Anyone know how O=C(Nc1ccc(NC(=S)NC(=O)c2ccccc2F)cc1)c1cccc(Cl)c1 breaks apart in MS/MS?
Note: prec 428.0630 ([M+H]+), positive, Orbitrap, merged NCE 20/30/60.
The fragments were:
44.013, 5 CH2NO+; 97.044, 3 C6H6F+; 110.990, 9; 123.024, 83 C7H4FO+; 138.994, 29; 140.050, 100 C7H7FNO+; 149.016, 3; 247.063, 23 C13H12ClN2O+; 289.020, 35 C14H10ClN2OS+; 428.063, 8 C21H16ClFN3O2S+
